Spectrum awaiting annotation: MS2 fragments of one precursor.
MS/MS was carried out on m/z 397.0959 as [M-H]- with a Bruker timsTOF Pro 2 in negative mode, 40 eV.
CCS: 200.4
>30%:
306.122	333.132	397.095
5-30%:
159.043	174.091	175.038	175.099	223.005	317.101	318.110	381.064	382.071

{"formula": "C17H17F3N4O2S", "smiles": "CC(C)c1nnc2ccc(NS(=O)(=O)c3ccc(CC(F)(F)F)cc3)cn12"}
